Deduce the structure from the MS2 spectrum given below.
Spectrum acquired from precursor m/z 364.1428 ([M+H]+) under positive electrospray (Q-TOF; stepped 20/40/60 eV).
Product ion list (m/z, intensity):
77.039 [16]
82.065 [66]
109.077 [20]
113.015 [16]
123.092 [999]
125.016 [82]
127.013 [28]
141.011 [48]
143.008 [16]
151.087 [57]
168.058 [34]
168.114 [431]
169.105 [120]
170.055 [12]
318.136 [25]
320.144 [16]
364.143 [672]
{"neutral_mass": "363.1350", "diagnostic_ions": "125.016 = chlorobenzyl", "formula": "C18H22ClN3O3", "smiles": "CCC(NC(=O)Cc1c(C)nn(C)c1C)(C(=O)O)c1ccc(Cl)cc1", "name": "2-(4-chlorophenyl)-2-[2-(1,3,5-trimethyl-1H-pyrazol-4-yl)acetamido]butanoic acid"}
